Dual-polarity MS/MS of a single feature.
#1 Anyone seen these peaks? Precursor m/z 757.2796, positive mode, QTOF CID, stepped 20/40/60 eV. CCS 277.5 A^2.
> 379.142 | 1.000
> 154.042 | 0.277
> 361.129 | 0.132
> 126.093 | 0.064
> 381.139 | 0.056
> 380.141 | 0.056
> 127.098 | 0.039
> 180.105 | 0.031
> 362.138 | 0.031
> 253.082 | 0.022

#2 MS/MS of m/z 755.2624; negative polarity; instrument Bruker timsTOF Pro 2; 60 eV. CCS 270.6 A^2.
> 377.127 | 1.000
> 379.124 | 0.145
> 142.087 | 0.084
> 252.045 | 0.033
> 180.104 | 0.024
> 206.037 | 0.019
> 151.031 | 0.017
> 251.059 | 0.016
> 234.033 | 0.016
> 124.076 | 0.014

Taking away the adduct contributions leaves 378.1362 from 757.2796 as [2M+H]+, 378.1348 from 755.2624 as [2M-H]-.
Give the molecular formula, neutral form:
C19H23ClN2O4
Fragment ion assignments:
from the [2M+H]+ precursor, 379.142 C19H24ClN2O4+, 154.042 C8H9ClN+, 126.093 C7H12NO+
Annotated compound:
4-[2-(3-chlorophenyl)-1-methyl-5-oxopyrrolidine-3-amido]cyclohexane-1-carboxylic acid
Proposed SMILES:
CN1C(=O)CC(C(=O)NC2CCC(C(=O)O)CC2)C1c1cccc(Cl)c1
